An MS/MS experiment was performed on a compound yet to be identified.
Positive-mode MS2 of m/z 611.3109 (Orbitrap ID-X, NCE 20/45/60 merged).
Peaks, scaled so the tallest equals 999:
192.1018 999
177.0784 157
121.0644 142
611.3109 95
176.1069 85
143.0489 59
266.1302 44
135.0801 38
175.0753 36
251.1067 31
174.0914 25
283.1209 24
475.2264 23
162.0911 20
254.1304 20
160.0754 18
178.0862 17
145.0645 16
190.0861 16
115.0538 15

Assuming [M+H]+, what neutral mass results? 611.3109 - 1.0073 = 610.3036 Da.
Accurate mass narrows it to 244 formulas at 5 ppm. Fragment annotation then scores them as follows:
C29H46N4O8S 0.0 ppm, 100%
C32H43ClN6O4 +0.3 ppm, 100%
C37H42N2O6 -1.1 ppm, 100%
Tied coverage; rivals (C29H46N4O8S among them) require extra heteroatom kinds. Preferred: C37H42N2O6, -1.1 ppm, RDBE 18.
Top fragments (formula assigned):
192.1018 C11H14NO2+, loss of C26H29NO4
177.0784 C10H11NO2+, loss of C27H32NO4
176.1069 C11H14NO+, loss of C26H29NO5
143.0489 C10H7O+, loss of C27H36N2O5
121.0644 C8H9O+, loss of C29H34N2O5; methoxybenzyl
Give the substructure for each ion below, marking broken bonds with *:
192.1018 *C1c2cc(O)c(OC)cc2CCN1C
121.0644 *Cc1ccc(OC)cc1
Name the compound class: Isoquinolines and derivatives / Benzylisoquinolines
We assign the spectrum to Isoliensinine, formula C37H42N2O6, SMILES COc1ccc(CC2c3cc(Oc4cc(CC5c6cc(O)c(OC)cc6CCN5C)ccc4O)c(OC)cc3CCN2C)cc1.
